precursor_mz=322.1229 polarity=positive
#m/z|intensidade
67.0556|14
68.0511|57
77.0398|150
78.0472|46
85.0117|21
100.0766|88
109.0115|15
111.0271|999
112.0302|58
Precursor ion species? [M+H]+. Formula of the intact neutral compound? C15H19N3O3S. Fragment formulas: 111.0271 C6H7S+; 100.0766 C5H10NO+; 68.0511 C4H6N+. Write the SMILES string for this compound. COC1CC(c2nc(C)no2)N(C(=O)C(C)c2ccsc2)C1. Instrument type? Bruker timsTOF Pro 2. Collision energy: 60 eV.
